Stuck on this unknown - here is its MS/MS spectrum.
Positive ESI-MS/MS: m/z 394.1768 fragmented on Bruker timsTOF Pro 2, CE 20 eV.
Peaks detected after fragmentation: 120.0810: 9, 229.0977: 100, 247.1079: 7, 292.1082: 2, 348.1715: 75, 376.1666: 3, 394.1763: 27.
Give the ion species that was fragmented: [M+H]+
Give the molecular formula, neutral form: C22H23N3O4
Anyone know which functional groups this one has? carboxylic acid; amide; benzene ring
Propose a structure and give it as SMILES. CC(C)Cn1nc(C(=O)Nc2cccc(C(C)C(=O)O)c2)c2ccccc2c1=O
Compound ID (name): 2-{3-[3-(2-methylpropyl)-4-oxo-3,4-dihydrophthalazine-1-amido]phenyl}propanoic acid
